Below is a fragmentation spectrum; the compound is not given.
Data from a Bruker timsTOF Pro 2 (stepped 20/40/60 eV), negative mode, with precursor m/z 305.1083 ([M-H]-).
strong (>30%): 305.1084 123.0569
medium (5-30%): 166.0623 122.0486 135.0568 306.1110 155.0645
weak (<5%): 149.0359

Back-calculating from [M-H]-, 305.1083 + 1.0073 yields a neutral mass of 306.1156 Da.
The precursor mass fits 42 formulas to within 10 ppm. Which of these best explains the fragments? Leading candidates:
C14H24ClO3P +1.4 ppm, 91%
C14H18N4O2S +1.7 ppm, 91%
C9H13F3N8O -2.8 ppm, 91%
C9H19ClN8S +4.5 ppm, 91%
C11H16F2N4O4 +5.3 ppm, 91%
The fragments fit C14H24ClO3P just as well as C14H18N4O2S, but the true formula is C14H18N4O2S (+1.7 ppm, RDBE 8).
Going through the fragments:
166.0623 C7H8N3O2-, loss of C7H9NS
155.0645 C7H11N2S-, loss of C7H6N2O2
149.0359 C7H5N2O2-, loss of C7H12N2S
135.0568 C7H7N2O-, loss of C7H10N2OS
123.0569 C6H7N2O-, loss of C8H10N2OS
122.0486 C6H6N2O-, loss of C8H11N2OS
Likely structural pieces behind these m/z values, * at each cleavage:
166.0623 *NC(=O)Nc1c[nH]c(=O)c(C)c1
155.0645 *NCC(C)c1ncc(C)s1
149.0359 *C(=O)Nc1c[nH]c(=O)c(C)c1
123.0569 *Nc1c[nH]c(=O)c(C)c1
These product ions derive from Cc1cnc(C(C)CNC(=O)Nc2c[nH]c(=O)c(C)c2)s1, molecular formula C14H18N4O2S.
